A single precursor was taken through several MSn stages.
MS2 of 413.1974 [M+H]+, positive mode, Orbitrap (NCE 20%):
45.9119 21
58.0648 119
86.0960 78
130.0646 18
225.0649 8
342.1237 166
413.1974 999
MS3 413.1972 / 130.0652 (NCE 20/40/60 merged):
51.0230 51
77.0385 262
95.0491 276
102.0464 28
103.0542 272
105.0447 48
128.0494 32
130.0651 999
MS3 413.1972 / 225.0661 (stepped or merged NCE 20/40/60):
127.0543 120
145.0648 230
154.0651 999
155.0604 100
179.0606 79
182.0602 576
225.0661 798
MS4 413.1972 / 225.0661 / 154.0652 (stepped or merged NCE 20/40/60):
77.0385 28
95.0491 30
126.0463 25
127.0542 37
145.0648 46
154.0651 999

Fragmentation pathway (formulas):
C25H25N4O2+, minus C16H17N3O2 gives C9H8N+
C25H25N4O2+, minus C12H16N2 gives C13H9N2O2+, minus C2HNO2 gives C11H8N+
Anyone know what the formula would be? C25H24N4O2
What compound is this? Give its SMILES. CN(C)CCCn1cc(C2=C(c3c[nH]c4ccccc34)C(=O)NC2=O)c2ccccc21
What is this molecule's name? bisindolylmaleimide i
